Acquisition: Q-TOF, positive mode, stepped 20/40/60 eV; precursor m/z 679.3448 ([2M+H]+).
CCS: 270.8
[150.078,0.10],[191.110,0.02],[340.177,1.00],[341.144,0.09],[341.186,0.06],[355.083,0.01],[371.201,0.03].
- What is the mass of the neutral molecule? 339.1695
- What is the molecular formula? C18H21N5O2
- Main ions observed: 340.177 C18H22N5O2+, 150.078 C6H8N5+
- How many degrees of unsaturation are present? 11
- SMILES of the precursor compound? Cn1cc2c(NCC(C)(C)c3ccc4c(c3)OCCO4)ncnc2n1
